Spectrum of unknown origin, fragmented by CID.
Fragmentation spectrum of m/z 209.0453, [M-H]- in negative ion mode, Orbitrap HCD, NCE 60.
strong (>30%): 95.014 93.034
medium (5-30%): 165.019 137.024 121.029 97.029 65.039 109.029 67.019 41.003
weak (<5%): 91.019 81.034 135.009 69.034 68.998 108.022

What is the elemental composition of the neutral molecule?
C10H10O5
Which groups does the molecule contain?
lactone; phenol; alcohol; benzene ring
Top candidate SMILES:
c1(O)cc(O)cc2c1C(=O)OC(C)C2O
